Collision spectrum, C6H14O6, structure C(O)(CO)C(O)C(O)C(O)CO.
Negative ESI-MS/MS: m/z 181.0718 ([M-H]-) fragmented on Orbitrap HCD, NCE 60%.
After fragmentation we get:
41.0028 (235, C2HO-), 43.0185 (239, C2H3O-), 44.9977 (145), 55.0184 (227, C3H3O-), 57.0342 (51, C3H5O-), 59.0133 (999, C2H3O2-), 71.0133 (766, C3H3O2-), 73.0289 (77, C3H5O2-)
